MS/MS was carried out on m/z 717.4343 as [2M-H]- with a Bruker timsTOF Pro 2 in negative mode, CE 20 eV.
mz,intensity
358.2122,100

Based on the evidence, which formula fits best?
C20H29N3O3
Major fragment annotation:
358.2122 C20H28N3O3-
